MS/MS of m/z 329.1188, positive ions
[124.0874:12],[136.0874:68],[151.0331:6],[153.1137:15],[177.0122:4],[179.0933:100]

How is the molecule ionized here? [M+H]+
Formula: C15H16N6OS
List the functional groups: urea; benzene ring; thiazole
What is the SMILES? O=C(NCc1nnc2n1CCCC2)Nc1nc2ccccc2s1
Instrument: Bruker timsTOF Pro 2
Collision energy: 40 eV
Collision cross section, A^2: 181.7
